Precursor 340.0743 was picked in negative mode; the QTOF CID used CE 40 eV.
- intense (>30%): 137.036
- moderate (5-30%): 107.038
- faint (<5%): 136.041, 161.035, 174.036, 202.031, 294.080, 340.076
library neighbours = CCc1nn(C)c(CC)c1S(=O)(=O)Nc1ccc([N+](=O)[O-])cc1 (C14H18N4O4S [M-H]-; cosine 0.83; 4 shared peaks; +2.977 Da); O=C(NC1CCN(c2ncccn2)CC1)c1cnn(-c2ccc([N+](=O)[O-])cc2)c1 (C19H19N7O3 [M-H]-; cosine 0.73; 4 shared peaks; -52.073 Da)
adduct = [M-H]-
neutral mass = 341.0812
formula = C17H12FN3O4
rdbe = 13
smiles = O=C(Cc1coc(-c2ccc(F)cc2)n1)Nc1ccc([N+](=O)[O-])cc1
name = 2-[2-(4-fluorophenyl)-1,3-oxazol-4-yl]-N-(4-nitrophenyl)acetamide
